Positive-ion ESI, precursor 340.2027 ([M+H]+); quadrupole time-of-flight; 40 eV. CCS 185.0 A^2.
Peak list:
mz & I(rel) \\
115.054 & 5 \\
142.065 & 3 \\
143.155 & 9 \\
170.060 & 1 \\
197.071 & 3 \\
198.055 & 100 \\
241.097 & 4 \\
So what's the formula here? C20H25N3O2. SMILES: CC(C)CN1CCN(C(=O)c2ccc(-c3ccccc3)[nH]c2=O)CC1.
